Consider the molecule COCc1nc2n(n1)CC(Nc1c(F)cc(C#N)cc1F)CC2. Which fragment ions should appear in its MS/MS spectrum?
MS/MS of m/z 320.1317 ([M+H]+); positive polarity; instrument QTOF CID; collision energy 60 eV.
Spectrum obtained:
167.0426 999 C8H5F2N2+
173.0515 460
120.0254 433
165.0266 432 C8H3F2N2+
95.0613 390
123.0801 253
204.0493 215
178.0351 203 C9H4F2N2+
193.0580 193 C10H7F2N2+
100.0190 164
153.0450 163 C10H5N2+
110.0720 153
148.0316 151
127.0297 146
166.0469 135 C9H6F2N+
69.0450 124
Collision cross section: 176.7
